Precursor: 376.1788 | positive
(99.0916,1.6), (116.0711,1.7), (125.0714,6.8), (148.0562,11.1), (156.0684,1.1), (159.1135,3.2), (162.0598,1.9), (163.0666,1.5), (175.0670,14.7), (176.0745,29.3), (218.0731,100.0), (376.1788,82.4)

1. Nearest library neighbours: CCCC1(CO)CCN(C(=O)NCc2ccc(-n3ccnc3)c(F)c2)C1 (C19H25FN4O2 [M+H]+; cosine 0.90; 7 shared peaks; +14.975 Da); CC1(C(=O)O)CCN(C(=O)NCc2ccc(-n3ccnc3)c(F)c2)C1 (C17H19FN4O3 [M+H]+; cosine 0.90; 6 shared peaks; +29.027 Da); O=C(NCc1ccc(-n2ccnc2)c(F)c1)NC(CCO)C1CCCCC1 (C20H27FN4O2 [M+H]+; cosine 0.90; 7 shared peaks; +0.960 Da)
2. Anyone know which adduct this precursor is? [M+H]+
3. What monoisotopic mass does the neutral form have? 375.1707
4. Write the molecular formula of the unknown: C18H22FN5O3
5. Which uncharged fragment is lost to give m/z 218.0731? C7H14N2O2
6. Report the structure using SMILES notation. O(C)CC(=O)N1CCN(C(=O)NCc2ccc(-n3ccnc3)c(F)c2)CC1
7. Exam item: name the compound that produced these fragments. N-{[3-fluoro-4-(1H-imidazol-1-yl)phenyl]methyl}-4-(2-methoxyacetyl)piperazine-1-carboxamide
8. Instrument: Bruker timsTOF Pro 2
9. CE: stepped 20/40/60 eV
10. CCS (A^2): 176.9
